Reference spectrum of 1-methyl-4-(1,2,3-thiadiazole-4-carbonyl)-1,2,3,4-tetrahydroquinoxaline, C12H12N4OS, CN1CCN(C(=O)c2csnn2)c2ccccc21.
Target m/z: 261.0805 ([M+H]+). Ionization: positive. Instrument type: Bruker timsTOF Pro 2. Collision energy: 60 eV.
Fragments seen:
	77.039 <14%> <C6H5+>
	92.050 <30%> <C6H6N+>
	106.065 <17%> <C7H8N+>
	116.051 <14%> <C8H6N+>
	117.056 <11%> <C8H7N+>
	118.053 <10%> <C7H6N2+>
	119.061 <15%> <C7H7N2+>
	130.065 <22%> <C9H8N+>
	131.062 <20%> <C8H7N2+>
	132.068 <21%> <C8H8N2+>
	133.076 <100%> <C8H9N2+>
	146.083 <13%> <C9H10N2+>
	147.092 <50%> <C9H11N2+>
	155.061 <12%> <C10H7N2+>
	156.068 <16%> <C10H8N2+>
	157.076 <14%> <C10H9N2+>
